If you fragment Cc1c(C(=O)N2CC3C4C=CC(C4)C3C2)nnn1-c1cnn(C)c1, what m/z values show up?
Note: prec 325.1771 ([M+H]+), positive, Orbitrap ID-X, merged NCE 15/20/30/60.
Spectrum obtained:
m/z  Abundance  ion
325.177  743  C17H21N6O+
297.171  153
231.124  603  C12H15N4O+
164.082  999
162.091  345  C10H12NO+
162.066  475  C8H8N3O+
137.071  204
136.112  455  C9H14N+
136.087  238
122.071  367
109.076  376
107.060  111
96.055  105
96.044  179  C5H6NO+
95.060  105
91.054  115  C7H7+
80.049  117  C5H6N+
79.054  77  C6H7+
68.049  506  C4H6N+
42.034  106  C2H4N+
